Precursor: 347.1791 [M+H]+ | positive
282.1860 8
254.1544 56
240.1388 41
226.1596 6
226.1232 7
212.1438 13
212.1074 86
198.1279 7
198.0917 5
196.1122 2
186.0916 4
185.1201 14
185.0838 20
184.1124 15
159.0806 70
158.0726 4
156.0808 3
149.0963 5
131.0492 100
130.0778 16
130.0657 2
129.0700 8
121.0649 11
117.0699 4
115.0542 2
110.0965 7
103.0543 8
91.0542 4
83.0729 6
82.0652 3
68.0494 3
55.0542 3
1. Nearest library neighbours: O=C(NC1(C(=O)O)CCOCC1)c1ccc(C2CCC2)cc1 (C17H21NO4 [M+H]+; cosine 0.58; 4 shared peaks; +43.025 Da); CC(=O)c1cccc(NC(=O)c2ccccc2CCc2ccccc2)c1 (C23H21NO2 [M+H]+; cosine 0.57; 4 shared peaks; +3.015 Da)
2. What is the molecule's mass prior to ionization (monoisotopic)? 346.1715
3. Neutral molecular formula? C19H26N2O2S
4. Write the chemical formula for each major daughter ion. 254.1544 C17H20NO+, 240.1388 C16H18NO+, 212.1074 C14H14NO+, 185.0838 C12H11NO+, 184.1124 C13H14N+, 159.0806 C11H11O+, 131.0492 C9H7O+, 130.0778 C10H10+
5. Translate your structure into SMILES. N=S1(=O)CCCC2(CCCN2C(=O)c2cccc(C3CCC3)c2)C1
6. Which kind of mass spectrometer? Orbitrap ID-X
7. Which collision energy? NCE 60
